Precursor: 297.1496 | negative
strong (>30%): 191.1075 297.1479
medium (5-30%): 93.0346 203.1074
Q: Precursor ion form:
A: [M-H]-
Q: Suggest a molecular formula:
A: C19H22O3
Q: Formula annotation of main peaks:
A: 203.1074 C13H15O2-, 191.1075 C12H15O2-, 93.0346 C6H5O-
Q: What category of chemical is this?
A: Phenylpropanoids and polyketides > Diarylheptanoids > Linear diarylheptanoids
Q: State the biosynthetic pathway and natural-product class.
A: Shikimates and Phenylpropanoids > Diarylheptanoids
Q: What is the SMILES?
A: O=C(CCCCc1ccc(O)cc1)CCc1ccc(O)cc1
Q: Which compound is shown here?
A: Acerogenin G
Q: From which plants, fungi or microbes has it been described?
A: Parthenocissus tricuspidata, Curcuma kwangsiensis, Acer maximowiczianum
Q: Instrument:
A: Orbitrap ID-X
Q: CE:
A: 20% (normalized)
